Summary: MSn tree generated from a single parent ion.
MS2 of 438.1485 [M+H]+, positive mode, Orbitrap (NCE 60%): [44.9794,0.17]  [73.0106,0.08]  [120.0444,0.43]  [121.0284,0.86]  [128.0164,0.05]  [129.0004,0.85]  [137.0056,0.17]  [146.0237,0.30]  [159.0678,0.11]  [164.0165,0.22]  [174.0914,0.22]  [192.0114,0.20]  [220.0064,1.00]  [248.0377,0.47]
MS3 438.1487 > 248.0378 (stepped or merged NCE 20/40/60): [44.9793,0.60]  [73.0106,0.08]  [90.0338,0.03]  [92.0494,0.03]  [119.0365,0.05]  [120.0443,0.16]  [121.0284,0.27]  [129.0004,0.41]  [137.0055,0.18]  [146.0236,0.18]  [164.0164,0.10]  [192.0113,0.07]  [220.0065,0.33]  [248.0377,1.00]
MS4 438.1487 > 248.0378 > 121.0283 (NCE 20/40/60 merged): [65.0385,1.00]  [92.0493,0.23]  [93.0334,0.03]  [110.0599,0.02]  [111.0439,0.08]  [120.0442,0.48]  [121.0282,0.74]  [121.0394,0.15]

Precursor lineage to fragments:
C23H24N3O4S+ -(C11H14N2O)-> C12H10NO3S+
Top-ranked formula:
C23H23N3O4S
What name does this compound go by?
N-(4-{[2-(5-METHOXY-1H-INDOL-3-YL)ETHYL]CARBAMOYL}PHENYL)-5,6-DIHYDRO-1,4-OXATHIINE-2-CARBOXAMIDE
Propose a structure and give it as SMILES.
COc1ccc2[nH]cc(CCNC(=O)c3ccc(NC(=O)C4=CSCCO4)cc3)c2c1
